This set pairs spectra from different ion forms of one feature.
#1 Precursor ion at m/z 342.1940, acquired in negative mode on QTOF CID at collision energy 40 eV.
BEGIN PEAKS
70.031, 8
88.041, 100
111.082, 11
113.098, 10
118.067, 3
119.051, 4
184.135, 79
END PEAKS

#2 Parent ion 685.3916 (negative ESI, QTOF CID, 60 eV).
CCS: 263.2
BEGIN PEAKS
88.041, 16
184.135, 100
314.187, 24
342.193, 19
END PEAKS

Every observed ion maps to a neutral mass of 343.2013 from 342.1940 as [M-H]-, 343.1994 from 685.3916 as [2M-H]-.
1. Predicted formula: C18H25N5O2
2. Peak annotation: from the [M-H]- precursor, 184.135 C10H18NO2-; 113.098 C7H13O-; 111.082 C7H11O-; 88.041 C3H6NO2-; 70.031 C3H4NO-
3. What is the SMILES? CC(OC1CCCCCC1)C(=O)NCc1ccc(-c2nnn[nH]2)cc1
4. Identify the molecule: 2-(cycloheptyloxy)-N-{[4-(1H-1,2,3,4-tetrazol-5-yl)phenyl]methyl}propanamide
